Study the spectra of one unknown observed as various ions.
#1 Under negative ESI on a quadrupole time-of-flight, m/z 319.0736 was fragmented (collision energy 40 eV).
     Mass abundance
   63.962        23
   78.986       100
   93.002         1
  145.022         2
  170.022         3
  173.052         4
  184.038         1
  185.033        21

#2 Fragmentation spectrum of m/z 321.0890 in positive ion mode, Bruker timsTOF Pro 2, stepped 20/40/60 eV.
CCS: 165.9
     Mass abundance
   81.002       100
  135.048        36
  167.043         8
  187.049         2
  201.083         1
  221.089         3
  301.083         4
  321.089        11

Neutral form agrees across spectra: 320.0809 from 319.0736 as [M-H]-; 320.0817 from 321.0890 as [M+H]+.
From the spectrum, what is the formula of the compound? C13H15F3N2O2S. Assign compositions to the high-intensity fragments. from the [M+H]+ precursor, 301.083 C13H15F2N2O2S+, 135.048 C5H11O2S+, 81.002 CH5O2S+. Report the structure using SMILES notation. CS(=O)(=O)CCC(C)Nc1ccc(C(F)(F)F)c(C#N)c1.
